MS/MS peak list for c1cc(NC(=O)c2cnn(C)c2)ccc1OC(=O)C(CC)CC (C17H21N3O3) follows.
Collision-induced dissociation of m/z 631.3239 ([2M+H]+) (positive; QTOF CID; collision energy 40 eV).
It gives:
mass,norm. int.
316.1658,100
218.0933,21
71.0857,6
109.0393,4
CCS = 259.2
